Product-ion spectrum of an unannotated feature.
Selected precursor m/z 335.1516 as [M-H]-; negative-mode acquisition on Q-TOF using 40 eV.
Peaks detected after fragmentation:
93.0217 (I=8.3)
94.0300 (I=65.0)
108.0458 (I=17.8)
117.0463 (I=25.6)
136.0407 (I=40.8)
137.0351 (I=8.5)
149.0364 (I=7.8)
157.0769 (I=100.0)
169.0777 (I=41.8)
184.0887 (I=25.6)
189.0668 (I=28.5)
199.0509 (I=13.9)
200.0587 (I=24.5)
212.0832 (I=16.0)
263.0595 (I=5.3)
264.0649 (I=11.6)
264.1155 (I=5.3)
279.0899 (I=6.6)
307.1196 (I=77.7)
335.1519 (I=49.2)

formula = C19H20N4O2
groups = amide, benzene ring, pyridine, pyrrolidine, imidazole
name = 4-[2-(1-ethyl-1H-1,3-benzodiazol-2-yl)pyrrolidine-1-carbonyl]-1,2-dihydropyridin-2-one
smiles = C1CCN(C(=O)c2cc[nH]c(=O)c2)C1c1nc2ccccc2n1CC
